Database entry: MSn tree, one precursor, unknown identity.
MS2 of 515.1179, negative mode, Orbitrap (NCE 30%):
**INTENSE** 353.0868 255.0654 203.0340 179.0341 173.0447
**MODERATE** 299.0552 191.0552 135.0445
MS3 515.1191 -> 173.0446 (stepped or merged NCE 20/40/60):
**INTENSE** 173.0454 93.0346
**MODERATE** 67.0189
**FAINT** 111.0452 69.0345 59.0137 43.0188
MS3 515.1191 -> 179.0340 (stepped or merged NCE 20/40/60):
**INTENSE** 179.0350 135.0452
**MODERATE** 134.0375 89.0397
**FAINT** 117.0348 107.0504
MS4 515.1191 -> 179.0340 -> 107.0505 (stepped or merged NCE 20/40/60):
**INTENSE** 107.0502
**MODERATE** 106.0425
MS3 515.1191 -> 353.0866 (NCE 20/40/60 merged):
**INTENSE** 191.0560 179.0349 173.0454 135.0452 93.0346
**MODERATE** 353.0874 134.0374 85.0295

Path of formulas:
C25H23O12- -(C18H14O7)-> C7H9O5-
C25H23O12- -(C16H16O8)-> C9H7O4- -(C2O3)-> C7H7O-
C25H23O12- -(C9H6O3)-> C16H17O9-
Adduct	[M-H]-
Formula	C25H24O12
Np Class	Shikimates and Phenylpropanoids > Phenylpropanoids (C6-C3)
Name	1,4-Dicaffeoylquinic acid
Smiles	O=C(C=Cc1ccc(O)c(O)c1)OC1C(O)CC(OC(=O)C=Cc2ccc(O)c(O)c2)(C(=O)O)CC1O
